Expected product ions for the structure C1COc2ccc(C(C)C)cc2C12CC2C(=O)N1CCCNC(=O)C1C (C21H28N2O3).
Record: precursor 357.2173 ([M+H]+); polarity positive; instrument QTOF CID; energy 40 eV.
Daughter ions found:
BIG PEAKS [> 30 %]: [159.081 [C11H11O+]	187.076 [C12H11O2+]	286.180 [C18H24NO2+]]
MID-SIZE PEAKS [5–30 %]: [86.060 [C4H8NO+]	91.054 [C7H7+]	101.108 [C5H13N2+]	129.070 [C10H9+]	131.086 [C10H11+]	141.070 [C11H9+]	145.029 [C9H5O2+]	145.065 [C10H9O+]	162.055 [C9H8NO2+]	171.118 [C13H15+]	174.056 [C10H8NO2+]	199.113 [C14H15O+]	201.128 [C14H17O+]	229.123 [C15H17O2+]	258.149 [C16H20NO2+]	264.102 [C17H14NO2+]	284.165 [C18H22NO2+]]
